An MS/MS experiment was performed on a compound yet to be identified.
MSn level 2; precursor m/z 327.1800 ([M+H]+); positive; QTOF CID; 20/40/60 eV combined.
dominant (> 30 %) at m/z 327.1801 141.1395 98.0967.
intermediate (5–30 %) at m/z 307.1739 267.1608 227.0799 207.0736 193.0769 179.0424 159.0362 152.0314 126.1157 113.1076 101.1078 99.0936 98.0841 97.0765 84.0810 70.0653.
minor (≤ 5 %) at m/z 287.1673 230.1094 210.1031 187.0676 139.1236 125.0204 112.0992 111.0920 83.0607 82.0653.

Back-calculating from [M+H]+, 327.1800 - 1.0073 yields a neutral mass of 326.1727 Da.
Within 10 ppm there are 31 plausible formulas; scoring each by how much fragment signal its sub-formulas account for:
C11H19FN10O 0.0 ppm, 89%
C11H27FN6S2 +1.4 ppm, 86%
C11H27N4O5P +2.5 ppm, 81%
C16H21F3N4 +2.7 ppm, 86%
C10H23FN6O5 +4.1 ppm, 88%
Tie-break: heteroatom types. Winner C16H21F3N4 (+2.7 ppm, RDBE 7); runner-up C11H19FN10O needs more element kinds.
Annotated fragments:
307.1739 C16H21F2N4+, loss of hydrogen fluoride (FH)
207.0736 C11H9F2N2+, loss of C5H13FN2
179.0424 C9H5F2N2+, loss of C7H17FN2
152.0314 C8H4F2N+, loss of C8H18FN3
141.1395 C8H17N2+, loss of C8H5F3N2
98.0967 C6H12N+, loss of C10H10F3N3
98.0841 C5H10N2+, loss of C11H12F3N2
97.0765 C5H9N2+, loss of C11H13F3N2
70.0653 C4H8N+, loss of C12H14F3N3
The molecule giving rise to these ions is CC(CN1CCN(C)CC1)Nc1ccc(C(F)(F)F)c(C#N)c1 (C16H21F3N4).
